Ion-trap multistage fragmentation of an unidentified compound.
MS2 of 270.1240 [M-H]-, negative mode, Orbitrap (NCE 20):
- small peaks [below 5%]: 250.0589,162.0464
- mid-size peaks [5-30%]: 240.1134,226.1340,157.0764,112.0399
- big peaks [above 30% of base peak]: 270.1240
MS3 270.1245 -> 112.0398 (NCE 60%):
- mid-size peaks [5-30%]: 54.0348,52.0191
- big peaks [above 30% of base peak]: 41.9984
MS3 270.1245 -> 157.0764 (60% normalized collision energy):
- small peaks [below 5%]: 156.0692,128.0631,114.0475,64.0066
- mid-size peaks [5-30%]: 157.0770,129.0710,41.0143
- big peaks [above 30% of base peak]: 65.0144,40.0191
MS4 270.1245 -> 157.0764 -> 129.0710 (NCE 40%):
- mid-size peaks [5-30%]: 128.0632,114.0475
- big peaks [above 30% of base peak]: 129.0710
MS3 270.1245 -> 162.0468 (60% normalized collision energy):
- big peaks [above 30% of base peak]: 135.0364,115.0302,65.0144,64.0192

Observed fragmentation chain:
C15H16N3O2- -(C10H10N2)-> C5H6NO2-
C15H16N3O2- -(C5H7NO2)-> C10H9N2- -(N2)-> C10H9-
Q: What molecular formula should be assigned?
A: C15H17N3O2
Q: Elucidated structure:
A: c1cc(C)ccc1-c1cc(C(=O)NC2(CO)CC2)[nH]n1
